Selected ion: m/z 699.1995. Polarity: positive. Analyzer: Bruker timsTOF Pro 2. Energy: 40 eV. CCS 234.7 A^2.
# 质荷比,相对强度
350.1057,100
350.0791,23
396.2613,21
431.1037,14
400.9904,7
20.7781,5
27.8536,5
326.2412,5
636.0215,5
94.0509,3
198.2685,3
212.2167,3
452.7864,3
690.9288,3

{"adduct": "[2M+H]+", "formula": "C15H18F3NO3S", "smiles": "CS(=O)(=O)CC1CCN(C(=O)c2cc(C(F)F)ccc2F)CC1"}
